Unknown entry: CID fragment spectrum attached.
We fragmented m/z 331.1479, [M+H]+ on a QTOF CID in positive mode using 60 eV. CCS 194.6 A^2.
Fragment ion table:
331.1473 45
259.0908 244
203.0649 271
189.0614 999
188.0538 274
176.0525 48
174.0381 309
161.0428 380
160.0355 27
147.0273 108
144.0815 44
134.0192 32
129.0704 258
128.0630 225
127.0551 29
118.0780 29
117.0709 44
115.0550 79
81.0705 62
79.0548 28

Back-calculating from [M+H]+, 331.1479 - 1.0073 yields a neutral mass of 330.1406 Da.
formula_candidates=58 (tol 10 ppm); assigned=C18H22N2O2S; error=+1.3 ppm; rdbe=9
Product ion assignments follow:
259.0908 C14H15N2OS+, loss of C4H8O
203.0649 C11H11N2S+, loss of C7H12O2
189.0614 C11H11NS+, loss of C7H12NO2
188.0538 C11H10NS+, loss of C7H13NO2
174.0381 C10H8NS+, loss of C8H15NO2
Assigned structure Cc1ncsc1-c1ccc(CNC(=O)C2CCC(O)CC2)cc1; molecular formula C18H22N2O2S.
Any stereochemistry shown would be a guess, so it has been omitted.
